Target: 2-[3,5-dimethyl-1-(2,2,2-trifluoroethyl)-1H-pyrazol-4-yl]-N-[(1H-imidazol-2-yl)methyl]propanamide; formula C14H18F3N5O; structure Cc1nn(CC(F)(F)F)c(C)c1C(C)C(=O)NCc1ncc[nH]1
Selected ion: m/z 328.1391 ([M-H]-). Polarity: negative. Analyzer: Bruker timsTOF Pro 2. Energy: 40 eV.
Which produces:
mz,intensity
96.0572,64
208.0901,100
228.0964,64
228.1043,12
248.0972,2
CCS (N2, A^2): 171.8
